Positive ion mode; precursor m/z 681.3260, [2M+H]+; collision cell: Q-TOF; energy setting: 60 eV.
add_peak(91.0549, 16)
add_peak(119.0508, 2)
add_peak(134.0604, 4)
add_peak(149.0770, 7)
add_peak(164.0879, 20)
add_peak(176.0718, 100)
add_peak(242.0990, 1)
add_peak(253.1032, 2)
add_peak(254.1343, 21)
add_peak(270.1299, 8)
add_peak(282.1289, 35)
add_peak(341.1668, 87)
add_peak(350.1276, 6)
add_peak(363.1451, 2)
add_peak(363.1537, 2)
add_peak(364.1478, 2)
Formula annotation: C20H21FN2O2
DBE: 11
Structure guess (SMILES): CC(=O)NCc1ccc(C(=O)N2CCCC2c2cccc(F)c2)cc1
